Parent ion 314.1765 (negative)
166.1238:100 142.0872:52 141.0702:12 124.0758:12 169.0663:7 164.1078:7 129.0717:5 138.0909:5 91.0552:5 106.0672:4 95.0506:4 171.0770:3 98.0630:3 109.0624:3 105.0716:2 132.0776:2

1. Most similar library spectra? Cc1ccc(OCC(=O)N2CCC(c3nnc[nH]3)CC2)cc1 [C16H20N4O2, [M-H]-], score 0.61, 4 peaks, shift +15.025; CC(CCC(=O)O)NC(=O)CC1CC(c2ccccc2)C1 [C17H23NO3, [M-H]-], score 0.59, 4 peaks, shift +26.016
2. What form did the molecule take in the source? [M-H]-
3. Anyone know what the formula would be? C19H25NO3
4. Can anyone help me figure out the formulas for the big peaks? 169.0663 C12H9O-, 166.1238 C10H16NO-, 142.0872 C7H12NO2-, 141.0702 C11H9-, 124.0758 C7H10NO-
5. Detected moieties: carboxylic acid, amide, benzene ring, piperidine
6. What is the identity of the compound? 3-methyl-1-[2-(1,2,3,4-tetrahydronaphthalen-2-yl)acetyl]piperidine-4-carboxylic acid
7. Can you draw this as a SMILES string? C1CC(CC(=O)N2CCC(C(=O)O)C(C)C2)Cc2ccccc21
8. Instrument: Bruker timsTOF Pro 2
9. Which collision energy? 60 eV
10. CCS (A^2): 189.2
